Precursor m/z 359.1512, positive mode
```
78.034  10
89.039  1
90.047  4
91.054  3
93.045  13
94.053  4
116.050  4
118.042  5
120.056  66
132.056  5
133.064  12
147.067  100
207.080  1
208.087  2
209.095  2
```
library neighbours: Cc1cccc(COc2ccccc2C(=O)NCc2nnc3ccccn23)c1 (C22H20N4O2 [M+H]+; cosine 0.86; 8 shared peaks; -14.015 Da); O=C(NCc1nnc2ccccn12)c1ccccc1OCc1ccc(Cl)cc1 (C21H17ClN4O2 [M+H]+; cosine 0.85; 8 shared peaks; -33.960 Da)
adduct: [M+H]+
candidate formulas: C16H21F3N4S (+0.1 ppm), C17H27Cl2F3 (-0.7 ppm), C21H18N4O2 (+2.6 ppm), C16H18F4N4O (+6.3 ppm), C11H22N10S2 (-8.7 ppm); 76 CHNOPSFCl formulas within 10 ppm
formula: C21H18N4O2
precursor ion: C21H19N4O2+
fragments: 147.067 C7H7N4+; 133.064 C9H9O+; 132.056 C7H6N3+; 120.056 C6H6N3+; 118.042 C6H4N3+; 116.050 C8H6N+; 90.047 C7H6+
diagnostic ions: 91.054 = benzyl/tropylium
groups: amide; benzene ring; pyridine
smiles: c1ccccc1OC(C(=O)NCc1nnc2ccccn12)c1ccccc1
instrument: Bruker timsTOF Pro 2
collision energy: 60 eV
ccs: 187.2
